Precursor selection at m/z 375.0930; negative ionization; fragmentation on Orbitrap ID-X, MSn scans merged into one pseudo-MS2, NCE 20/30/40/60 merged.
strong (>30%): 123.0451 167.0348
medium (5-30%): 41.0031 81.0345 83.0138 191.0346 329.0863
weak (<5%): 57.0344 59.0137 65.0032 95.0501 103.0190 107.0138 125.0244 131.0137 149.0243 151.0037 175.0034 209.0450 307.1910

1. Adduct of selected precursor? [M+HCOO]-
2. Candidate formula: C14H18O9
3. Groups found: ketone, phenol, alcohol, glycoside, benzene ring
4. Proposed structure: CC(=O)c1c(O)cc(OC2OC(CO)C(O)C(O)C2O)cc1O
5. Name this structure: Phloracetophenone 4'-O-glucoside
